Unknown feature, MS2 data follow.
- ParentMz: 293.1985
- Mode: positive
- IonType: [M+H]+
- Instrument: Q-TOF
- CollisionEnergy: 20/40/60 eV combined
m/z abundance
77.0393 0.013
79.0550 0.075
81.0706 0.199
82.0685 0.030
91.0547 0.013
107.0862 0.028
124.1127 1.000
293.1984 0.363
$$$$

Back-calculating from [M+H]+, 293.1985 - 1.0073 yields a neutral mass of 292.1912 Da.
Formula: C15H24N4O2, +4.4 ppm, RDBE 6 (one of 12 candidates at 10 ppm).
Consistent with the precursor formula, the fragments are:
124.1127 C8H14N+, loss of C7H11N3O2
81.0706 C6H9+, loss of C9H16N4O2
79.0550 C6H7+, loss of C9H18N4O2
Annotated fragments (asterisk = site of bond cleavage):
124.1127 *C1CC2CCCCC2N1
81.0706 *C1CCCCC1*
79.0550 *C1CCCCC1*
Final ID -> C1CCC2CC(C(=O)N(C)Cc3nc(CC)no3)NC2C1 | C15H24N4O2
